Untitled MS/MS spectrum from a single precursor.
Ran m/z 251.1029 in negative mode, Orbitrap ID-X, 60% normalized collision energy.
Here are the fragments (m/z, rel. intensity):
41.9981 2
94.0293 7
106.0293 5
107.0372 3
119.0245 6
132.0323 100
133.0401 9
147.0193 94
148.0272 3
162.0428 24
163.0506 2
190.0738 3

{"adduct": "[M-H]-", "diagnostic_ions": "41.9981 = cyanate", "formula": "C12H16N2O4", "smiles": "CCCN(CC(=O)O)C(=O)c1cccnc1OC"}
